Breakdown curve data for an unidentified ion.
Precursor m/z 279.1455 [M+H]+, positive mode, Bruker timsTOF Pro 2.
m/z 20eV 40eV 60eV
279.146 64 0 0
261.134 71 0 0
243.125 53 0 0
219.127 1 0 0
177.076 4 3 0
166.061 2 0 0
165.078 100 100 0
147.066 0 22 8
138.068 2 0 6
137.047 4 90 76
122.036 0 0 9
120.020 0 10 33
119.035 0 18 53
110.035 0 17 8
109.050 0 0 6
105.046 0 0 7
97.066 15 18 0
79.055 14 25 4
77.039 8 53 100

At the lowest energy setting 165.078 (C7H9N4O+) is the base peak; at the highest, 77.039 (C6H5+) is.
Peak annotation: 261.134 C13H17N4O2+; 243.125 C13H15N4O+; 165.078 C7H9N4O+; 147.066 C7H7N4+; 137.047 C5H5N4O+; 120.020 C5H2N3O+; 119.035 C5H3N4+; 97.066 C6H9O+. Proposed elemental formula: C13H18N4O3. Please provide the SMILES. CCn1ncc2c(=O)n(CC(O)C3(O)CCC3)cnc21.
